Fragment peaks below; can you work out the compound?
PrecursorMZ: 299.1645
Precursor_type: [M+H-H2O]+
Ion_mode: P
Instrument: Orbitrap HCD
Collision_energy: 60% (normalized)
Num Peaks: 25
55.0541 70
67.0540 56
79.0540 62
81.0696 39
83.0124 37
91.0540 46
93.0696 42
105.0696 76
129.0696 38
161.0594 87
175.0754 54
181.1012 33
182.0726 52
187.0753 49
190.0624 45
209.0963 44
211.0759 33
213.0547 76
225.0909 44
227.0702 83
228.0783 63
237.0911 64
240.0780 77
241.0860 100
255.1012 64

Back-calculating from [M+H-H2O]+, 299.1645 + 17.0033 yields a neutral mass of 316.1678 Da.
Candidates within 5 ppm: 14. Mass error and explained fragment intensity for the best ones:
C19H24O4 +1.0 ppm, 96%
C14H25ClN4O2 +3.7 ppm, 88%
C13H25N4O3P +4.3 ppm, 84%
Of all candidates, C19H24O4 explains the product ions best (+1.0 ppm, RDBE 8).
Annotated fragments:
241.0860 C15H13O3+, loss of C4H10
240.0780 C15H12O3+, loss of C4H11
227.0702 C14H11O3+, loss of C5H12
213.0547 C13H9O3+, loss of C6H14
161.0594 C10H9O2+, loss of C9H14O
Likely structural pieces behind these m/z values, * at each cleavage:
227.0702 *C=C(C)C=CC(=O)Cc1cc(O)c(C)c(O)c1*
Natural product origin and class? Polyketides / Aromatic polyketides
Organisms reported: Penicillium sclerotiorum, Aspergillus nidulans
Annotated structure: 6-[(3E,5E,7S)-5,7-dimethyl-2-oxonona-3,5-dienyl]-2,4-dihydroxy-3-methylbenzaldehyde (C19H24O4), O=Cc1c(CC(=O)C=CC(C)=CC(C)CC)cc(O)c(C)c1O
